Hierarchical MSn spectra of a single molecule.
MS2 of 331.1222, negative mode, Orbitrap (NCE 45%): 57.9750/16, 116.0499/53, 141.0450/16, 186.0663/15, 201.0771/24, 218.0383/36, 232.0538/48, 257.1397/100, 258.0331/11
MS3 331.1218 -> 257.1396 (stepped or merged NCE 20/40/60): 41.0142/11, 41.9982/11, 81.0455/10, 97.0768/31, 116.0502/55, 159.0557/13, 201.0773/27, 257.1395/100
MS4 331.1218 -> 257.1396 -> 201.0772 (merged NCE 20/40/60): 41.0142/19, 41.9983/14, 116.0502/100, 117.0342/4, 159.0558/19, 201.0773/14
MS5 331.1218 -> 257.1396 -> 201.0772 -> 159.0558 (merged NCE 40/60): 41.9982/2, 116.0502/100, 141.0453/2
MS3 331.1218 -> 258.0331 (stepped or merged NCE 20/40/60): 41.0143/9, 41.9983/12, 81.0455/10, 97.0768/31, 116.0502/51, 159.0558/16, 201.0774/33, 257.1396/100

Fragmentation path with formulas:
C16H19N4O2S- -(C4H11N)-> C12H8N3O2S-
ADDUCT: [M-H]-
FORMULA: C16H20N4O2S
SMILES: CC(C)(C)NC(=O)CSc1nc(=O)c(-c2ccccc2)c(N)[nH]1
